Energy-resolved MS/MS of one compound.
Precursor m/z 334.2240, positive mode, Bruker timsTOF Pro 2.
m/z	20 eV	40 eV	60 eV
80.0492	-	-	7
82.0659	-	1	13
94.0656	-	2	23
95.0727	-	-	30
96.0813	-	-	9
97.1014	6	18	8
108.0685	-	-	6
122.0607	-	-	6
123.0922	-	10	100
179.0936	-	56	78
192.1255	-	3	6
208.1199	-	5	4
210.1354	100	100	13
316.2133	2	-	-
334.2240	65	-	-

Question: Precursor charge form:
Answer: [M+H]+
Question: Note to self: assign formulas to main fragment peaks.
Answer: 210.1354 C9H16N5O+, 179.0936 C8H11N4O+, 97.1014 C7H13+, 95.0727 C6H9N+, 94.0656 C6H8N+, 82.0659 C5H8N+
Question: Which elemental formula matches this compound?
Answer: C17H27N5O2
Question: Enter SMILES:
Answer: CNC(=O)c1nc(C2CCN(C(=O)C3CCC(C)(C)C3)CC2)n[nH]1
